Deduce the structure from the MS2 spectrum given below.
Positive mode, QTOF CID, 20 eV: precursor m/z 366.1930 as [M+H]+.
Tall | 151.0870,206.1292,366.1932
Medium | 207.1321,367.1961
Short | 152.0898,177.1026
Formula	C20H23N5O2
Name	2-{[4-(4-methoxypyridin-2-yl)piperazin-1-yl]methyl}-3-methyl-3,4-dihydroquinazolin-4-one
Smiles	COc1ccnc(N2CCN(Cc3nc4ccccc4c(=O)n3C)CC2)c1
